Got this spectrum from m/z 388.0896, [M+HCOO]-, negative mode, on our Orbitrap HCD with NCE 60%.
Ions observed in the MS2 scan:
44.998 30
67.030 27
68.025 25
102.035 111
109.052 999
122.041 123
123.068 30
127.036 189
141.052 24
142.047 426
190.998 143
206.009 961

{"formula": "C13H15F2N5O2S", "smiles": "O=S(=O)(c1cccc(C(F)F)c1)N1CCN(c2ncn[nH]2)CC1"}
